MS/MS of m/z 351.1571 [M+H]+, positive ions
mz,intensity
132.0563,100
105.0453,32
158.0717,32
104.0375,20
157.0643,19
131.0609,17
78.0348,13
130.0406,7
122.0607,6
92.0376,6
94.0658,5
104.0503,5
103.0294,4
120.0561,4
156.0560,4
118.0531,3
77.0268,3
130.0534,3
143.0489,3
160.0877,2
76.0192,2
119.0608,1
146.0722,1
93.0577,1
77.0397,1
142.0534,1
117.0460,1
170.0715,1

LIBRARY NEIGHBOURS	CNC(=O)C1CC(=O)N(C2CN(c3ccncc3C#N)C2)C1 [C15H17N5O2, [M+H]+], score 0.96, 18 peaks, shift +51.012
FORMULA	C18H18N6O2
PRECURSOR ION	C18H19N6O2+
SMILES	N#Cc1cnccc1N1CC(N2CC(c3nc(C4CC4)no3)CC2=O)C1
INSTRUMENT	Bruker timsTOF Pro 2
COLLISION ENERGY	60 eV
CCS	191.1
